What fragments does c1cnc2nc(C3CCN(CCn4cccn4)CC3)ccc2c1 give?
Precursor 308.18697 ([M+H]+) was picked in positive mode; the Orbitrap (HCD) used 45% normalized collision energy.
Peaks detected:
m/z,INTENSITY
197.10738,100
240.14977,47
169.07612,14
171.09177,12
183.09180,10
212.11848,9
195.09181,7
211.11067,6
